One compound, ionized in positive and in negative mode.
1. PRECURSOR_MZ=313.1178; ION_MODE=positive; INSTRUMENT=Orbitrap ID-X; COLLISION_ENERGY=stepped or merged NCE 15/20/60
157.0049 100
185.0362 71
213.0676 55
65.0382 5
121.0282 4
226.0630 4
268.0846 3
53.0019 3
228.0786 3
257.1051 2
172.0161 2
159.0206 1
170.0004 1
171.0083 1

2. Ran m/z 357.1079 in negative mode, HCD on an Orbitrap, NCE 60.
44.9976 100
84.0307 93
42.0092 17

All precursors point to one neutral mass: 312.1105 from 313.1178 as [M+H]+; 312.1097 from 357.1079 as [M+HCOO]-.
{"formula": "C12H17ClN6O2", "fragments": "from the [M+H]+ precursor, 228.0786 C11H15ClNO2+; 226.0630 C11H13ClNO2+; 213.0676 C11H14ClO2+; 185.0362 C9H10ClO2+", "smiles": "N(Cc1cc(Cl)c(OCC)c(OCC)c1)n1nnnc1N", "name": "N~1~-(3-chloro-4,5-diethoxybenzyl)-1H-tetrazole-1,5-diamine"}
